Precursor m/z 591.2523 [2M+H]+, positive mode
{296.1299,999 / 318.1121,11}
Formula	C15H18FNO4
Instrument	Bruker timsTOF Pro 2
Collision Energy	20 eV
Ccs	224.7
